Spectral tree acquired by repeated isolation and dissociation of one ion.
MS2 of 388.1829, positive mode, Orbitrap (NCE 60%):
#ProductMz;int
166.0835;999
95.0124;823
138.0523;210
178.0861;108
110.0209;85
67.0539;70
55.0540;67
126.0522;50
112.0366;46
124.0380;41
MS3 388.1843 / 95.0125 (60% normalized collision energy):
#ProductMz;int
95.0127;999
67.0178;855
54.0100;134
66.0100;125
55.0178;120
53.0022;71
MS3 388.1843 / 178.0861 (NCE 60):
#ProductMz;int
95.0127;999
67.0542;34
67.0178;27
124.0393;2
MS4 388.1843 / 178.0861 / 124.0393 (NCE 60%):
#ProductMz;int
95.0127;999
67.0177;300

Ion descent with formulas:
C18H25F3N3O3+, minus C13H22F3N3O gives C5H3O2+
C18H25F3N3O3+, minus C8H13F3N2O gives C10H12NO2+, minus C4H6 gives C6H6NO2+
Which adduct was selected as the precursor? [M+H]+. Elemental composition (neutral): C18H24F3N3O3. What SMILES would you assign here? O=C(NC1CCN(C(=O)c2ccoc2)CC1)C1CCCN(CC(F)(F)F)C1.
